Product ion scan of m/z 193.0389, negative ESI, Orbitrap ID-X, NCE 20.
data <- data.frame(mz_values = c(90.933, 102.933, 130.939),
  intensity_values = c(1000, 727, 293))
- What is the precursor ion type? [M+Cl]-
- Formula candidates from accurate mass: C6H10N2O3 (+2.3 ppm)
- What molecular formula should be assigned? C6H10N2O3
